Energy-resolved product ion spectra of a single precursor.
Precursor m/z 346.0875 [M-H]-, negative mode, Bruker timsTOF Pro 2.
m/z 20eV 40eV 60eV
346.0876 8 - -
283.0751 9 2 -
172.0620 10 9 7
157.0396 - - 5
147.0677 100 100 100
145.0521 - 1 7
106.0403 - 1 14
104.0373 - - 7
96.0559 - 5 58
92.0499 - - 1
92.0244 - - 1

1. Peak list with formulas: 147.0677 C7H7N4-
2. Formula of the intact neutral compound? C16H15ClFN5O
3. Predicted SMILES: Cc1cc2nccc(NC(=O)NC(C)c3c(F)cccc3Cl)n2n1
